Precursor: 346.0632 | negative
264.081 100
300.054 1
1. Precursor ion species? [M+HCOO]-
2. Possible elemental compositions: C18H8FN3O (-0.5 ppm), C12H16ClN3O2S (-0.6 ppm), C9H16FNO7S (+6.1 ppm); 52 CHNOPSFCl formulas within 10 ppm
3. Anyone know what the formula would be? C12H16ClN3O2S
4. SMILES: NC(=O)N1CCCN(C(=O)Cc2ccc(Cl)s2)CC1
5. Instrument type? Bruker timsTOF Pro 2
6. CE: 20 eV
7. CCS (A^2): 175.2
